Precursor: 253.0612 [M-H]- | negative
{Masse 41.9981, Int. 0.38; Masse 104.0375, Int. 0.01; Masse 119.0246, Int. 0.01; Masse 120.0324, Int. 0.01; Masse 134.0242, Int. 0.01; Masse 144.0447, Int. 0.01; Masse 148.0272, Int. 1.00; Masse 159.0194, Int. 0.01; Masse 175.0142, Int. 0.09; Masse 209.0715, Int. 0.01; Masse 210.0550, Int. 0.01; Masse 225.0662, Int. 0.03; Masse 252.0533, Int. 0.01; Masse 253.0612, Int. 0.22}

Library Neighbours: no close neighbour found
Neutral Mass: 254.0691
Formula: C14H10N2O3
Fragments: 175.0142 C8H3N2O3-; 148.0272 C7H4N2O2-; 41.9981 CNO-
Smiles: O=C(Nc1ccc2oc(=O)[nH]c2c1)c1ccccc1
Instrument: Orbitrap ID-X
Collision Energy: NCE 45%
